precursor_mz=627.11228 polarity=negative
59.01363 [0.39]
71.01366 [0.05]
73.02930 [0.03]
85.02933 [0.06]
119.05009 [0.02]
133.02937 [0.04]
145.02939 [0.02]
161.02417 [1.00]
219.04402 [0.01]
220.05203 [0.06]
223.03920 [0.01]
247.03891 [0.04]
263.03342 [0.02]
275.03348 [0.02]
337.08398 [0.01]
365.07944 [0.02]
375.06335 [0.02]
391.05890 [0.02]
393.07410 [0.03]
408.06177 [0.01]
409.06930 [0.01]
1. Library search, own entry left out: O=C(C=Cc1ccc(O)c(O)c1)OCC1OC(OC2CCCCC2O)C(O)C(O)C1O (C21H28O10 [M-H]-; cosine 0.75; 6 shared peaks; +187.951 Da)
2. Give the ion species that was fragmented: [M-H]-
3. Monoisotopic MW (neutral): 628.1217
4. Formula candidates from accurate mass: C32H31Cl2O7P (+1.8 ppm), C33H23ClF6N2S (+3.3 ppm), C33H24O13 (-3.4 ppm), C15H35Cl2FN6O11S2 (+4.7 ppm); 593 CHNOPSFCl formulas within 5 ppm
5. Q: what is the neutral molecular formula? C33H24O13
6. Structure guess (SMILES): CC1OC(Oc2ccc3ccc(=O)oc3c2-c2c(O)ccc3cc(Oc4ccc5ccc(=O)oc5c4)c(=O)oc23)C(O)C(O)C1O
7. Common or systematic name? Edgeworoside A
8. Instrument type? Orbitrap ID-X
9. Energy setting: NCE 60%
